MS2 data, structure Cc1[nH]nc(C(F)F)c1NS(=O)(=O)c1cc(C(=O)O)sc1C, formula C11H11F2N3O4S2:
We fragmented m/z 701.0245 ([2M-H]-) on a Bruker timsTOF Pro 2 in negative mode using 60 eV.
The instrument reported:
m/z 97.011[102] 160.974[409] 188.029[23] 266.006[1000] 268.002[29] 286.012[97].
Ion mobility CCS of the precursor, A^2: 230.0
